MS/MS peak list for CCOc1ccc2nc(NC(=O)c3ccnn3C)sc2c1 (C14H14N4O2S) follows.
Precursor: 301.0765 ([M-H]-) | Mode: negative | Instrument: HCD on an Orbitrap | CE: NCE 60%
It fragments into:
57.9750 = 0.131 / 120.9984 = 0.394 C6H3NS- / 135.9854 = 0.194 / 148.9931 = 0.237 / 162.9962 = 1.000 C7H3N2OS- / 190.9910 = 0.372 C8H3N2O2S- / 228.0226 = 0.112 C11H6N3OS- / 272.0361 = 0.637 C12H8N4O2S-
